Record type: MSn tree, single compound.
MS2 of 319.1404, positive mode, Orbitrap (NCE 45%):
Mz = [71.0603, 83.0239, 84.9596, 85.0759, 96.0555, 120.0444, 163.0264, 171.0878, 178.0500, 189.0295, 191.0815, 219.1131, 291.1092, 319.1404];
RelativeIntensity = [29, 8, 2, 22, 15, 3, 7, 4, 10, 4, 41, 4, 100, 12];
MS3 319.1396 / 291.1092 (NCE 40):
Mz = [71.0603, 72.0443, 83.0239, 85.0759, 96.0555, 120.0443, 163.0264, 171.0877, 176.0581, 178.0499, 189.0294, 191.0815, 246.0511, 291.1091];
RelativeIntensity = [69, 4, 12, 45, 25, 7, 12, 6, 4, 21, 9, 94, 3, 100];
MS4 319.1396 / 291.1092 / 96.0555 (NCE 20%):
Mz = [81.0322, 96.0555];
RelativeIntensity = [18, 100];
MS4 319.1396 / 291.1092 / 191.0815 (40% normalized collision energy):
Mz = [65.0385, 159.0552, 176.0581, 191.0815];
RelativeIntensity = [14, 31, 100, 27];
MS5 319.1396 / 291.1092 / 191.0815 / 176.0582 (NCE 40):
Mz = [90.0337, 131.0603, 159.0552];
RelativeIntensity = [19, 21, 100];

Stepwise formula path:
C15H19N4O4+, minus C2H4 gives C13H15N4O4+
adduct: [M+H]+
formula: C15H18N4O4
smiles: CCOC(=O)c1ccc(Oc2nc(OC)nc(N(C)C)n2)cc1
